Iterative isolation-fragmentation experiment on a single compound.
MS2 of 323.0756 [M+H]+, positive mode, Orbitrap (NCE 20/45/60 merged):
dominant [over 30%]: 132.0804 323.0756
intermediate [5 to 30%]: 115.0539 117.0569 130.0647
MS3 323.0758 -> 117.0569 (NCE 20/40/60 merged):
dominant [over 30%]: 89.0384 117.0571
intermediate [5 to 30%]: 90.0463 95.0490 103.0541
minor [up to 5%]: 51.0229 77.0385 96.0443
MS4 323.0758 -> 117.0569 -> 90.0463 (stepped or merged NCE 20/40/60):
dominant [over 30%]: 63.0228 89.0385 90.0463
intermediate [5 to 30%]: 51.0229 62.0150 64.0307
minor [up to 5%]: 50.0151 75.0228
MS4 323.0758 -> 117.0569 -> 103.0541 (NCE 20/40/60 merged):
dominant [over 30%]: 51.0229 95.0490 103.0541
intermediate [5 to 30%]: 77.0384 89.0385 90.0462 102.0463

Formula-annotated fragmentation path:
C16H14ClF2N2O+ -(C8H7ClF2NO)-> C8H7N+ -(CHN)-> C7H6+
C16H14ClF2N2O+ -(C8H7ClF2NO)-> C8H7N+ -(N)-> C8H7+
Elemental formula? C16H13ClF2N2O
Top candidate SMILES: O=C(NC1CCc2ncccc2C1)c1cc(F)c(Cl)cc1F
